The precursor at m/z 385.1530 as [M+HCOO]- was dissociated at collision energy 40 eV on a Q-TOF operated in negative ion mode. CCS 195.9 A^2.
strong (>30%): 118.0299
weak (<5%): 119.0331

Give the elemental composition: C18H20N4O3. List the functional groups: nitrile; urea; benzene ring. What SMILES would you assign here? Cc1noc(C)c1C(C)NC(=O)N1CC(Oc2ccc(C#N)cc2)C1.
